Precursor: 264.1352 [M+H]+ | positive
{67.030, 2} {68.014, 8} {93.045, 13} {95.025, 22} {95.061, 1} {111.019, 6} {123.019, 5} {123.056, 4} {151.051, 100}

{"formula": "C13H17N3O3", "smiles": "O=C(c1cc2n(n1)CCCO2)N1CCOCC12CC2", "instrument": "Bruker timsTOF Pro 2", "collision_energy": "60 eV", "ccs": "157.2"}
